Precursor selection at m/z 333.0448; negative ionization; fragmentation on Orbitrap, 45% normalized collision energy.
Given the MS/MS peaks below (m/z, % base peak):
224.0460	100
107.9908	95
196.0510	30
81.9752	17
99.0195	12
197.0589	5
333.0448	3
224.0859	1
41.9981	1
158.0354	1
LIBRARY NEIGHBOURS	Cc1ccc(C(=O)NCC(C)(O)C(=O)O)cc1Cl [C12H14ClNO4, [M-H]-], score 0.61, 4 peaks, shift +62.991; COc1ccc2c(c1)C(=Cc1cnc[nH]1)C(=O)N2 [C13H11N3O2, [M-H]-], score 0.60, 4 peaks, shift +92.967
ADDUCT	[M-H]-
NEUTRAL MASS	334.0524
FORMULA	C17H10N4O2S
FRAGMENTS	224.0460 C12H6N3O2-, 197.0589 C11H7N3O-, 196.0510 C11H6N3O-, 107.9908 C5H2NS-
SMILES	N#Cc1ccsc1C(=O)Nc1ccc2nc(-c3ccco3)[nH]c2c1
